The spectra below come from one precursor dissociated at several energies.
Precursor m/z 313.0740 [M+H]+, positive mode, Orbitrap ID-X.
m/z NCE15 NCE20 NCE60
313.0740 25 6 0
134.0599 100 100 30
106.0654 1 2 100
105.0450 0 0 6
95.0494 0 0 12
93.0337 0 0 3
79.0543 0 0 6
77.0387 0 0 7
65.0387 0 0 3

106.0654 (C7H8N+) becomes the base peak at high energy, while 134.0599 (C8H8NO+) holds that role at low energy.
Question: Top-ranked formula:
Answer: C17H13ClN2O2
Question: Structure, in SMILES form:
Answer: CN(C(=O)Oc1ccnc2cc(Cl)ccc12)c1ccccc1
